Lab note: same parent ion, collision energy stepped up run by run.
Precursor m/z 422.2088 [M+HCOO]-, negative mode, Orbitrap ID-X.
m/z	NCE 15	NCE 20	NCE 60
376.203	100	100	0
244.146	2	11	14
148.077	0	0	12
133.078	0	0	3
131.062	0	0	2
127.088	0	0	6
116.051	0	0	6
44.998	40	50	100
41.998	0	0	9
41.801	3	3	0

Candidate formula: C23H27N3O2. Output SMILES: O=C(NC1CC1c1cccnc1)C1CCN(C(=O)CCc2ccccc2)CC1.
